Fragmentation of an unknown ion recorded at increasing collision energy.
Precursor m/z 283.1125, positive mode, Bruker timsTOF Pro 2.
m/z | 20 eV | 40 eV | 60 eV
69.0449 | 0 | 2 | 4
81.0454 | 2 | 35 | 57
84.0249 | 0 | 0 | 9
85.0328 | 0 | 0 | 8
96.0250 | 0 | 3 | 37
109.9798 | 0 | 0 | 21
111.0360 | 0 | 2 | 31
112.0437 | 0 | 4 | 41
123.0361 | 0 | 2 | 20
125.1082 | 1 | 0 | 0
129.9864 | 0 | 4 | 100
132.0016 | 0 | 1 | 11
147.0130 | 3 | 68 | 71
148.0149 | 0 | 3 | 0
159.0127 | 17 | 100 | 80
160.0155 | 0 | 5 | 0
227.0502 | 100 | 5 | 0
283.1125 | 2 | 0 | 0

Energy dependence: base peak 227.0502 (C9H9ClFN4+) at low CE -> 129.9864 (C5H2ClFN+) at high CE.
Give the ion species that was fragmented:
[M+H]+
Which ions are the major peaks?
227.0502 C9H9ClFN4+, 159.0127 C6H5ClFN2+, 147.0130 C5H5ClFN2+, 132.0016 C5H4ClFN+, 129.9864 C5H2ClFN+, 123.0361 C6H4FN2+, 112.0437 C5H5FN2+, 111.0360 C5H4FN2+
Empirical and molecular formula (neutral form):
C13H16ClFN4
Assigned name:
N-[(1-tert-butyl-1H-pyrazol-4-yl)methyl]-3-chloro-5-fluoropyridin-2-amine
Top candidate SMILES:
CC(C)(C)n1cc(CNc2ncc(F)cc2Cl)cn1
